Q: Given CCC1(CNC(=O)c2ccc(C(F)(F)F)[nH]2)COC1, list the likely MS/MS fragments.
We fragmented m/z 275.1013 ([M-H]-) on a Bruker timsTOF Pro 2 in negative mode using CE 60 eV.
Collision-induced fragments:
#mass/charge, rel. int., Annotation
74.004, 42, 
88.001, 11, 
94.010, 61, C5HFN-
112.001, 56, C5F2N-
113.009, 100, C5HF2N-
133.015, 100, C5H2F3N-
134.023, 84, C5H3F3N-
150.023, 3, 
159.017, 12, C6H2F3N2-
161.007, 6, 
161.019, 5, 
177.027, 3, 
CCS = 160.4
